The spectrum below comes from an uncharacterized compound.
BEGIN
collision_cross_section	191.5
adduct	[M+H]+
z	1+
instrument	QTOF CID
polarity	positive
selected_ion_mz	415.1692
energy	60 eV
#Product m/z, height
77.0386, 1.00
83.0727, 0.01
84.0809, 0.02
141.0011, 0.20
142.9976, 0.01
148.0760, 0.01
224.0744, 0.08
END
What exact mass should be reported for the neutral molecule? 414.1613
The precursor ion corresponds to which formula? C22H27N2O4S+
Identify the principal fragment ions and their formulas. 224.0744 C11H14NO2S+, 141.0011 C6H5O2S+, 77.0386 C6H5+
What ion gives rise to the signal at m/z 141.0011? C6H5O2S+
Interpret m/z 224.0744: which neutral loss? C11H13NO2
Structurally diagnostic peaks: 84.0809 = tetrahydropyridinium (piperidine type), 77.0386 = phenyl
Assigned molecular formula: C22H26N2O4S
Ring/double-bond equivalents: 11
Substructure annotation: amide, methoxy, sulfonamide, benzene ring, piperidine
Best-matching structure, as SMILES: COc1ccc2c(c1)CCCN2C(=O)C1CCCCN1S(=O)(=O)c1ccccc1
